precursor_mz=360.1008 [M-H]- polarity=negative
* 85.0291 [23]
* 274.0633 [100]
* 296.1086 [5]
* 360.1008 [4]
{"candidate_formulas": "C19H20ClNO4 (0.0 ppm), C11H20N7O3PS (-1.4 ppm), C16H21ClFNO5 (-3.2 ppm), C17H19N3O4S (-4.3 ppm); 47 CHNOPSFCl formulas within 5 ppm", "formula": "C19H20ClNO4", "precursor_ion": "C19H19ClNO4-", "fragments": "274.0633 C15H13ClNO2-, 85.0291 C4H5O2-", "name": "bezafibrate", "smiles": "CC(C)(Oc1ccc(CCNC(=O)c2ccc(Cl)cc2)cc1)C(=O)O", "instrument": "Orbitrap ID-X", "collision_energy": "NCE 20"}
